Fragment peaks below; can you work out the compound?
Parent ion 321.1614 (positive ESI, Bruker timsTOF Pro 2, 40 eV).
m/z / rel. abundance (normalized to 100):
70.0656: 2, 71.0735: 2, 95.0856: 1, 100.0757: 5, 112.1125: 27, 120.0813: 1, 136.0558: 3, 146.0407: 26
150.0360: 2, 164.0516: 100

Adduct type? [M+H]+. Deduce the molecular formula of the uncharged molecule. C17H21FN2O3. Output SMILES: CC(C)(O)CN(C(=O)CC1C(=O)Nc2c(F)cccc21)C1CC1.
